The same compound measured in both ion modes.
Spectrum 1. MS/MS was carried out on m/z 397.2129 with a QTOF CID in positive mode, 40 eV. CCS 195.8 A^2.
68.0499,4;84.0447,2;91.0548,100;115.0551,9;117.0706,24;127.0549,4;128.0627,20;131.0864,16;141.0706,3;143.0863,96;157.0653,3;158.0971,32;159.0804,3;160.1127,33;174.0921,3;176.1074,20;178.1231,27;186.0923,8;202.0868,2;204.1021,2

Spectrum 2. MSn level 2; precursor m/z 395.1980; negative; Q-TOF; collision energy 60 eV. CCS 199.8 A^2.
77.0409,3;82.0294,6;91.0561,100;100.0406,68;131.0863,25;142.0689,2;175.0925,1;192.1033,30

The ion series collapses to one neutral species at 396.2056 from 397.2129 as [M+H]+; 396.2053 from 395.1980 as [M-H]-.
Give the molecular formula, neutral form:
C23H28N2O4
What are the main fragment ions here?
from the [M+H]+ precursor, 178.1231 C11H16NO+, 160.1127 C11H14N+, 158.0971 C11H12N+, 143.0863 C11H11+, 91.0548 C7H7+
Annotated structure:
O=C(O)CCC(Cc1ccccc1)NC(=O)N1CCC(CO)(c2ccccc2)C1
